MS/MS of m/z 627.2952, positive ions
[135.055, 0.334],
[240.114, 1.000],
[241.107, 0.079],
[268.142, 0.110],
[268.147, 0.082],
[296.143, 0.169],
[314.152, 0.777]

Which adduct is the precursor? [2M+H]+
Monoisotopic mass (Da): 313.1426
Top-ranked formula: C17H19N3O3
Assign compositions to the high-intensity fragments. 314.152 C17H20N3O3+; 240.114 C14H14N3O+; 135.055 C7H7N2O+
Predicted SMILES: CC(Cc1ccc(NC(=O)c2cnn(C3CC3)c2)cc1)C(=O)O
Assigned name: 3-[4-(1-cyclopropyl-1H-pyrazole-4-amido)phenyl]-2-methylpropanoic acid
Instrument: Bruker timsTOF Pro 2
Which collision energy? 40 eV
Collision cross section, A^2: 259.2
